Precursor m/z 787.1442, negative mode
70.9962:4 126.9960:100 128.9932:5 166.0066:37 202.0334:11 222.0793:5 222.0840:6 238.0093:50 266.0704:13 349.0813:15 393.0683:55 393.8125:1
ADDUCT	[2M-H]-
FORMULA	C18H19ClN2O4S
FRAGMENTS	202.0334 C11H8NOS-, 126.9960 C6H4ClO-
NAME	1-{2-[(4-chlorophenoxy)methyl]-4-methyl-1,3-thiazole-5-carbonyl}-3-methylpyrrolidine-3-carboxylic acid
SMILES	O(Cc1nc(C)c(C(=O)N2CCC(C)(C(=O)O)C2)s1)c1ccc(Cl)cc1
INSTRUMENT	Bruker timsTOF Pro 2
COLLISION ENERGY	60 eV
CCS	267.3
